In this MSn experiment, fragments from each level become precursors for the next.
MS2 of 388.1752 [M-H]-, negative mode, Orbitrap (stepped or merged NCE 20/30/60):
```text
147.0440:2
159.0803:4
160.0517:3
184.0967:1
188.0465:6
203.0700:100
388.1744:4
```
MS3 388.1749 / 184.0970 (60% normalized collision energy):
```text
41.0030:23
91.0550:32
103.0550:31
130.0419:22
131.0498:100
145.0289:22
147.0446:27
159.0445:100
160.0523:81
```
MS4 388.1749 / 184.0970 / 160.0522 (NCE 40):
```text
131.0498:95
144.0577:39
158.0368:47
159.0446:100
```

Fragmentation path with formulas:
C21H26NO6-, minus C12H12O3 gives C9H14NO3-
1. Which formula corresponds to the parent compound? C21H27NO6
2. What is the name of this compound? EiM07-16861
3. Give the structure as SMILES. c1(=O)cc(CC)c2ccc(OC(C)C(=O)NC(CC(C)C)C(=O)O)c(C)c2o1
